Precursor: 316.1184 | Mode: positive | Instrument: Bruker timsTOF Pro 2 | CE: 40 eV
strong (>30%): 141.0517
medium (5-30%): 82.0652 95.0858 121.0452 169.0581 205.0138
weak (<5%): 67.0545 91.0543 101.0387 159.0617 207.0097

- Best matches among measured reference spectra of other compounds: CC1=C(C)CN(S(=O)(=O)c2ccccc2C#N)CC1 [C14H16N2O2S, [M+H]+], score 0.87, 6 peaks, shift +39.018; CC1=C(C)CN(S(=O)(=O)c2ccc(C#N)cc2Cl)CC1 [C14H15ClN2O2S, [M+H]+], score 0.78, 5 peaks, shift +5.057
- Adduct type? [M+H]+
- What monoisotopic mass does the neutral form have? 315.1105
- Candidate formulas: C11H23Cl2N3O3 (-1.7 ppm), C15H19F2NO2S (+2.1 ppm), C14H21NO5S (-9.3 ppm); 47 CHNOPSFCl formulas within 10 ppm
- Which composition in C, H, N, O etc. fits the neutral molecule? C15H19F2NO2S
- Peak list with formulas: 205.0138 C8H7F2O2S+; 141.0517 C8H7F2+; 121.0452 C8H6F+
- Substructures: sulfonamide, benzene ring, pyrrolidine
- Inferred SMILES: CC(F)(F)c1ccc(S(=O)(=O)N2CCC3CCCC32)cc1
